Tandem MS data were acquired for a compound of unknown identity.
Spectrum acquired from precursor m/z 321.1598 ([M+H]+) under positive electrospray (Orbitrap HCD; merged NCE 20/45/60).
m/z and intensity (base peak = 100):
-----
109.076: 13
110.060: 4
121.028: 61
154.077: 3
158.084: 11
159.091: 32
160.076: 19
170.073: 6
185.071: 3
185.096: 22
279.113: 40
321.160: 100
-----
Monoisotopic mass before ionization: 320.1525. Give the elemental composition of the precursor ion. C20H21N2O2+. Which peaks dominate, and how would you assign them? 279.113 C17H15N2O2+, 160.076 C10H10NO+, 159.091 C10H11N2+, 158.084 C10H10N2+, 121.028 C7H5O2+. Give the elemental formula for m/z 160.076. C10H10NO+. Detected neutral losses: C3H6 (propene) to 279.113. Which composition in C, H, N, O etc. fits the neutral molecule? C20H20N2O2. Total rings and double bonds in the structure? 12. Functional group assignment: amide; benzene ring; pyridine. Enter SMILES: c1cc(C(=O)Nc2cccc3nc(C)ccc23)ccc1OC(C)C.
